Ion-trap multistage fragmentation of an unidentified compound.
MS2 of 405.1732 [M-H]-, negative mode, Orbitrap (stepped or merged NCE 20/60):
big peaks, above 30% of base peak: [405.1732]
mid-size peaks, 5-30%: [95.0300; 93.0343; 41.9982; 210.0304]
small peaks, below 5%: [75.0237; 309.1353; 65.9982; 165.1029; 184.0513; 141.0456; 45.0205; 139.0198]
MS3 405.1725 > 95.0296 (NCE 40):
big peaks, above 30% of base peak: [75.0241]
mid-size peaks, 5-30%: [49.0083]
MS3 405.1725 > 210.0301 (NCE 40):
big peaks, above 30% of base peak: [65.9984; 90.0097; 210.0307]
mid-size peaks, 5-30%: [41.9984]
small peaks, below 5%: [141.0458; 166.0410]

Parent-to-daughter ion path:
C23H22FN4O2- -(C17H18N4O2)-> C6H4F-
C23H22FN4O2- -(C12H18FN)-> C11H4N3O2-
Molecular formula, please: C23H23FN4O2. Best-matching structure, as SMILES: O=C(Nc1c(C(=O)N2CCCCCC2)cnn1-c1ccccc1)c1cccc(F)c1.
